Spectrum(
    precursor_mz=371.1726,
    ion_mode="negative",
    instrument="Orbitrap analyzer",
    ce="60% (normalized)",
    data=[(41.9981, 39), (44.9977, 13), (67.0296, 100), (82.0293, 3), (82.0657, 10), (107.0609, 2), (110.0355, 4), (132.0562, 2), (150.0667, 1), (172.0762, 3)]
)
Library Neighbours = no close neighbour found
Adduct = [M+HCOO]-
Formula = C18H22N4O2
Fragments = 110.0355 C4H4N3O-, 82.0657 C5H8N-, 82.0293 C4H4NO-, 67.0296 C3H3N2-, 41.9981 CNO-
Smiles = CC(C)n1nccc1C(=O)NC1CCC(=O)NC1c1ccccc1
